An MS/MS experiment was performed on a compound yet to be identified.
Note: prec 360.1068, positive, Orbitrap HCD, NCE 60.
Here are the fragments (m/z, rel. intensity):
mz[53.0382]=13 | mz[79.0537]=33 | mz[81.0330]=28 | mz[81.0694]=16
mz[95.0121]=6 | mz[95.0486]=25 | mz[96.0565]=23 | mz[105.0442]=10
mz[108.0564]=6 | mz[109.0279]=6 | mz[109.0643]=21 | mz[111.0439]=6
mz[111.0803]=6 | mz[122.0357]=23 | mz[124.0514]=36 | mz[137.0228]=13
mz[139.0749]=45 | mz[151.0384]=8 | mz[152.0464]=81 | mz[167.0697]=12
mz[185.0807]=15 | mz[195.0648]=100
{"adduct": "[M+H]+", "formula": "C18H17NO7", "smiles": "COc1cc(C(=O)OCc2cc(-c3ccco3)on2)cc(OC)c1OC"}
